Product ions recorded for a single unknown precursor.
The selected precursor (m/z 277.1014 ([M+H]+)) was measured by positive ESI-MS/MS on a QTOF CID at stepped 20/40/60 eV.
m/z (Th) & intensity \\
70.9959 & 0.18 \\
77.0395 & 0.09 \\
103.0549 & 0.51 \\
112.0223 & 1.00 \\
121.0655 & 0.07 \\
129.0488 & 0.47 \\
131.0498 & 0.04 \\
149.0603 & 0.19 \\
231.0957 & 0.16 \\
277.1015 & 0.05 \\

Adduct [M+H]+ -> M = 277.1014 - 1.0073 = 276.0941 Da
Exam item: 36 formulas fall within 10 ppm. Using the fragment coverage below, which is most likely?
C11H17FN2O3S -1.0 ppm, 98%
C14H16N2O2S +3.2 ppm, 100%
C9H17ClN6S +6.3 ppm, 94%
C9H14F2N6S -10.0 ppm, 96%
We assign C14H16N2O2S, which fits the MS/MS peaks best (+3.2 ppm; RDBE = 8).
What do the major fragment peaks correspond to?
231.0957 C13H15N2S+, loss of formic acid (or H2O + CO) (CH2O2)
149.0603 C9H9O2+, loss of C5H8N2S
129.0488 C5H9N2S+, loss of C9H8O2
121.0655 C8H9O+, loss of C6H8N2OS
112.0223 C5H6NS+, loss of C9H11NO2
103.0549 C8H7+, loss of C6H10N2O2S
77.0395 C6H5+, loss of C8H12N2O2S; phenyl
Fragments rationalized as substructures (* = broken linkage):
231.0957 *C(C)(NCc1csc(C)n1)c1ccccc1
149.0603 *C(C)(C(=O)O)c1ccccc1
129.0488 *NCc1csc(C)n1
112.0223 *Cc1csc(C)n1
We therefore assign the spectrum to Cc1nc(CNC(C)(C(=O)O)c2ccccc2)cs1, a compound of formula C14H16N2O2S.
